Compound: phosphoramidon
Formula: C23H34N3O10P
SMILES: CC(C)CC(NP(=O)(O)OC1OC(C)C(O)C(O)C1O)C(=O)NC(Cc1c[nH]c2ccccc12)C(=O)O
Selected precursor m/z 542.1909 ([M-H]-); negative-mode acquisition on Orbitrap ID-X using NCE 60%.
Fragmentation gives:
pk 78.9586 100 = O3P-
pk 95.9852 7 = H3NO3P-
pk 192.0425 5 = C6H11NO4P-
pk 96.9692 4 = H2O4P-
pk 116.0501 3 = C8H6N-
pk 164.0479 2 = C5H11NO3P-
